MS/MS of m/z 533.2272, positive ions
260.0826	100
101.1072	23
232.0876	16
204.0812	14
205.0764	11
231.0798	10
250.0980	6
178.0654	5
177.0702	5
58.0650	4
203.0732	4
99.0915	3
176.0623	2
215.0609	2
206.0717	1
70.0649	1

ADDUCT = [M+H]+
CANDIDATE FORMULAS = C29H27F3N6O (+0.1 ppm), C22H36N4O9S (-0.7 ppm), C14H34ClF4N10O3P (+4.1 ppm), C27H33FN2O8 (-4.1 ppm); 200 CHNOPSFCl formulas within 5 ppm
FORMULA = C29H27F3N6O
SMILES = Cc1ccc(C(=O)Nc2ccc(CN3CCN(C)CC3)c(C(F)(F)F)c2)cc1C#Cc1cnc2[nH]ncc2c1
INSTRUMENT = Orbitrap ID-X
COLLISION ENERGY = NCE 60%
